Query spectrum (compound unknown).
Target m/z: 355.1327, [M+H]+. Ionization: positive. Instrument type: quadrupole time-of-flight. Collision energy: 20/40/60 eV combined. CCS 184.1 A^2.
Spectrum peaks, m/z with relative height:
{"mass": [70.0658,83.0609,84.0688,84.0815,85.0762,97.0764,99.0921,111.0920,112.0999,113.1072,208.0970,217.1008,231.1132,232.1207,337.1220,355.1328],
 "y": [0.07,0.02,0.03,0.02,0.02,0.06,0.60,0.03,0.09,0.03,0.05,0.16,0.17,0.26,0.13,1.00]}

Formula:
C16H22N2O5S
Structure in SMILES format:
O=C(O)c1cccc(OCCN2CCN(S(=O)(=O)C3CC3)CC2)c1
